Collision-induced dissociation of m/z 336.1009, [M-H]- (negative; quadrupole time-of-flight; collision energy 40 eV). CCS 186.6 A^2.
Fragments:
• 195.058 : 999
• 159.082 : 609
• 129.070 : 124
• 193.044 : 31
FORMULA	C17H20ClNO4
SMILES	C1CN(C(=O)C2(c3ccc(Cl)cc3)CCOCC2)CC1C(=O)O
